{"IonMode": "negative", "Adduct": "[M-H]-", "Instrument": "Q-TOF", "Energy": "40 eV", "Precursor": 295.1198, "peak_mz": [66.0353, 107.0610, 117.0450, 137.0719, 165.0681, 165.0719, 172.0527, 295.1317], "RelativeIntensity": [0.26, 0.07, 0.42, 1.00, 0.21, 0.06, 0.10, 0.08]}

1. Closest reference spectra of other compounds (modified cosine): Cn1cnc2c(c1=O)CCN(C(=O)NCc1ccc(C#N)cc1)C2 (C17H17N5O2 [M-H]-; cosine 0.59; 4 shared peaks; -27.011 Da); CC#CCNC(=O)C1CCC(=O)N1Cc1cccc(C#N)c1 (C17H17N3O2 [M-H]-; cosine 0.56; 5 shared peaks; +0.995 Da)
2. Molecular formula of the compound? C16H16N4O2
3. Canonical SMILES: O=C(NCc1ccc2cc[nH]c2n1)c1onc2c1CCCC2
